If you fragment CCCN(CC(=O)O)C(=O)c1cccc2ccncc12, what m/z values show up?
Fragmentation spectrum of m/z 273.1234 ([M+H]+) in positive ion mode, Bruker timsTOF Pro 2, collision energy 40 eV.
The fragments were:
+++ [> 30 %]	129.0578 [C9H7N+] / 130.0654 [C9H8N+] / 158.0607 [C10H8NO+] / 174.0555
++ [5–30 %]	103.0544 / 128.0500 [C9H6N+] / 142.0653 / 143.0733 / 144.0809 / 156.0449 [C10H6NO+] / 170.0606 [C11H8NO+] / 185.0711 [C11H9N2O+]
+ [≤ 5 %]	115.0543 / 167.0605 [C11H7N2+] / 169.0766 [C11H9N2+] / 187.0858 [C11H11N2O+]
